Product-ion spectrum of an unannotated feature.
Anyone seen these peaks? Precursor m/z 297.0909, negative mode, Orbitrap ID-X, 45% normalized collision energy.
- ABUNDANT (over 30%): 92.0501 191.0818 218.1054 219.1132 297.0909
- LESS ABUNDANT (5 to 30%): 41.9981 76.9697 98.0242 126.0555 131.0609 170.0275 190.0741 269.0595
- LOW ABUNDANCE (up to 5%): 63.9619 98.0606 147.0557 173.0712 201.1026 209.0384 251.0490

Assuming [M-H]-, subtracting the adduct gives 297.0909 + 1.0073 = 298.0982 Da for the neutral.
Accurate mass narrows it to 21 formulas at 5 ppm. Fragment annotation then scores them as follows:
C8H19ClN6O2S +1.0 ppm, 48%
C13H18N2O4S -1.9 ppm, 100%
C11H12F2N6O2 -2.7 ppm, 51%
C12H16FN4O2P -4.4 ppm, 92%
The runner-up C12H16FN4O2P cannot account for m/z 76.9697, which C13H18N2O4S explains as CHO2S-.
Given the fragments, C13H18N2O4S is the most plausible formula (-1.9 ppm; RDBE 6).
Fragment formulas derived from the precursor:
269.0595 C11H13N2O4S-, loss of ethylene (C2H4)
219.1132 C12H15N2O2-, loss of CH2O2S
218.1054 C12H14N2O2-, loss of CH3O2S
191.0818 C10H11N2O2-, loss of C3H6O2S
190.0741 C10H10N2O2-, loss of C3H7O2S
98.0242 C4H4NO2-, loss of C9H13NO2S
92.0501 C6H6N-, loss of C7H11NO4S
76.9697 CHO2S-, loss of C12H16N2O2
41.9981 CNO-, loss of C12H17NO3S; cyanate
Fragments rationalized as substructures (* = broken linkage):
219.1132 *Nc1ccc(C(=O)NCC2(O)CCC2)cc1
218.1054 *Nc1ccc(C(=O)NCC2(O)CCC2)cc1
92.0501 *Nc1ccc(*)cc1
76.9697 *S(C)(=O)=O
Correct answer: CS(=O)(=O)Nc1ccc(C(=O)NCC2(O)CCC2)cc1 with formula C13H18N2O4S
